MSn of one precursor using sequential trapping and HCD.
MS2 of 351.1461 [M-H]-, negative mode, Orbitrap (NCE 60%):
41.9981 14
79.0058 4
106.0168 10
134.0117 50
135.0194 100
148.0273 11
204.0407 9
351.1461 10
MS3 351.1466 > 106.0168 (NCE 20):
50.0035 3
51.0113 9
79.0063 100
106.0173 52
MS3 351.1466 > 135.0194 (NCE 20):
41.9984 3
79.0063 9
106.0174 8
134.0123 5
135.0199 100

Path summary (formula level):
C19H19N4O3- -(C14H17N2O2)-> C5H2N2O-
C19H19N4O3- -(C13H16N2O)-> C6H3N2O2-
Q: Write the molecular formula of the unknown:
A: C19H20N4O3
Q: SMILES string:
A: Cc1cccc(N2CCN(C(=O)c3ccc4oc(=O)[nH]c4n3)CC2)c1C
